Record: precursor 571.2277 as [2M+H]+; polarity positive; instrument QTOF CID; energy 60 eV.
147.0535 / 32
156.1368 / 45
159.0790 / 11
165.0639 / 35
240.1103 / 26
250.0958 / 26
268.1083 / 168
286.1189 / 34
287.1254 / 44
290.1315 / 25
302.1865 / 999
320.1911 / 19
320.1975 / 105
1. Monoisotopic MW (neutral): 285.1113
2. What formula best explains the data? C15H15N3O3
3. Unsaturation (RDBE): 10
4. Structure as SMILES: Cc1cccc(C2CC2C(=O)Nc2cc(C(=O)O)[nH]n2)c1
